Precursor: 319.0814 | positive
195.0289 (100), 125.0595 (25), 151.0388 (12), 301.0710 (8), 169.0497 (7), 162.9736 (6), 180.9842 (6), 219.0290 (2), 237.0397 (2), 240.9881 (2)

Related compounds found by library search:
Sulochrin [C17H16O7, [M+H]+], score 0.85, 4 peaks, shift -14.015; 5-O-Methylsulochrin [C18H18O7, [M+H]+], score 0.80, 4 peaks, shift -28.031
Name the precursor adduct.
[M+H]+
Neutral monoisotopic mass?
318.0740
Based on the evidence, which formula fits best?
C16H14O7
Which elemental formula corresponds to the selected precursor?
C16H15O7+
Exercise: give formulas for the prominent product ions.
195.0289 C9H7O5+; 151.0388 C8H7O3+; 125.0595 C7H9O2+
To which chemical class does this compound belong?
Benzene and substituted derivatives / Benzophenones
Natural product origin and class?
Polyketides; Aromatic polyketides
Compound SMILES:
COC(=O)c1cc(O)cc(O)c1C(=O)c1c(O)cc(C)cc1O
Name:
methyl 2-(2,6-dihydroxy-4-methylbenzoyl)-3,5-dihydroxybenzoate
Which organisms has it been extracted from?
Aspergillus wentii
Instrument:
Orbitrap ID-X
Collision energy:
NCE 20%
